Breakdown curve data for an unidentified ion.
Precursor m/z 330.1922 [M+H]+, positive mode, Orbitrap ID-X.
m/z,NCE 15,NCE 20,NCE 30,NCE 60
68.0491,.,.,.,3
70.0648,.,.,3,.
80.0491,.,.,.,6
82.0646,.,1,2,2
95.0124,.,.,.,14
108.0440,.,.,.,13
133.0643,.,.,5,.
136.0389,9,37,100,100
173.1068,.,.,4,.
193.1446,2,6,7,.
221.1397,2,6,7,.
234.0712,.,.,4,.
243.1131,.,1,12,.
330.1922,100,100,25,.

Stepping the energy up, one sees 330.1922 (C17H24N5O2+) lose its lead to 136.0389 (C7H6NO2+).
Determine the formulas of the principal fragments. 136.0389 C7H6NO2+; 108.0440 C6H6NO+
Give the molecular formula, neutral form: C17H23N5O2
Compound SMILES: CCCn1cnnc1C1CCN(C(=O)c2ccc(OC)nc2)CC1
So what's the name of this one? 2-METHOXY-5-[4-(4-PROPYL-4H-1,2,4-TRIAZOL-3-YL)PIPERIDINE-1-CARBONYL]PYRIDINE
